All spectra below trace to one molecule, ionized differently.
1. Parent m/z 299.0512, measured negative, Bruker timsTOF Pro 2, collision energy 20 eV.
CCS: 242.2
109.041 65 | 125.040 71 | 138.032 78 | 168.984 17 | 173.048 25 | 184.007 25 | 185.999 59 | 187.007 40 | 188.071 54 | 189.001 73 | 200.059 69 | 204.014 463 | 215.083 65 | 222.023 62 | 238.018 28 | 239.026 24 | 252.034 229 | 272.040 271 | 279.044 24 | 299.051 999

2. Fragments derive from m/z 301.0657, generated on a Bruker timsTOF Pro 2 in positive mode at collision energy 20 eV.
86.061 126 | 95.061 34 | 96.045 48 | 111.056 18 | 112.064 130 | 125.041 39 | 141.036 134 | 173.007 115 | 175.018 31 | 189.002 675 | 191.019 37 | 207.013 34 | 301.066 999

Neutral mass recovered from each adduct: 300.0585 from 299.0512 as [M-H]-, 300.0584 from 301.0657 as [M+H]+.
{"formula": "C12H13FN2O4S", "fragments": "from the [M-H]- precursor, 252.034 C11H10NO4S-; 204.014 C7H7FNO3S-; 125.040 C7H6FO-; 109.041 C5H5N2O-", "smiles": "COc1ccc(S(=O)(=O)Nc2onc(C)c2C)c(F)c1", "name": "N-(3,4-dimethyl-1,2-oxazol-5-yl)-2-fluoro-4-methoxybenzene-1-sulfonamide"}
